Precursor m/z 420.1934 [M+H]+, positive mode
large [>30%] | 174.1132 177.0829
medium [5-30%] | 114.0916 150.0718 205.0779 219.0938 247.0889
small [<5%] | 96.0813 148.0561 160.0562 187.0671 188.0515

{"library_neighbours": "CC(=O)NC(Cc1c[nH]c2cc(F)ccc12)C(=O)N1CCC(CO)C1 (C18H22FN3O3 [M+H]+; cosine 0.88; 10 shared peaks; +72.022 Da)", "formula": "C21H26FN3O5", "rdbe": "10", "smiles": "COC(=O)C(O)C1CCN(C(=O)C(Cc2c[nH]c3cc(F)ccc23)NC(C)=O)CC1", "instrument": "Bruker timsTOF Pro 2", "collision_energy": "20/40/60 eV combined", "ccs": "195.0"}
